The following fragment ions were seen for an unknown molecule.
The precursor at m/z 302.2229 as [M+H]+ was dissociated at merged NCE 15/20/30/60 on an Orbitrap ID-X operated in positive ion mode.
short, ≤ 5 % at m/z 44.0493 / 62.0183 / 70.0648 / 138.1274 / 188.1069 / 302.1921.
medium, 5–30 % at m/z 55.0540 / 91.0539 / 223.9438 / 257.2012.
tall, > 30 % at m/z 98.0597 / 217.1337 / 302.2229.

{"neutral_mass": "301.2154", "precursor_ion": "C18H28N3O+", "fragments": "257.2012 C17H25N2+; 217.1337 C13H17N2O+; 138.1274 C9H16N+; 98.0597 C5H8NO+; 91.0539 C7H7+; 70.0648 C4H8N+; 55.0540 C4H7+", "neutral_losses": "CH3NO (formamide (or NH3 + CO)) to 257.2012, C5H11N (piperidine) to 217.1337", "diagnostic_ions": "91.0539 = benzyl/tropylium", "formula": "C18H27N3O", "rdbe": "7", "smiles": "NC(=O)C1(N2CCCCC2)CCN(Cc2ccccc2)CC1"}
